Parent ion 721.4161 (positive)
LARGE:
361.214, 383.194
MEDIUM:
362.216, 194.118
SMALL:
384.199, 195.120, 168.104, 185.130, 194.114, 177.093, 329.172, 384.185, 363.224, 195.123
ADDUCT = [2M+H]+
NEUTRAL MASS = 360.2049
FORMULA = C20H28N2O4
PRECURSOR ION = C40H57N4O8+
FRAGMENTS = 361.214 C20H29N2O4+; 194.118 C11H16NO2+
SMILES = COC(=O)CC(NC(=O)C(C)NC(=O)C1CCCC1)c1ccc(C)cc1
INSTRUMENT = Bruker timsTOF Pro 2
COLLISION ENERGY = 20 eV
CCS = 263.6
